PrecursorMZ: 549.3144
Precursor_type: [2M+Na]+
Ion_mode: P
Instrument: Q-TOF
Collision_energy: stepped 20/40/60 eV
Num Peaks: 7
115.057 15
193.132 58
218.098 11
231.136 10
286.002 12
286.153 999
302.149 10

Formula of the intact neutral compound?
C14H21N3O2
Connectivity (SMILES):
O=C(NC1CCCC1N1CCC(O)C1)c1ccc[nH]1
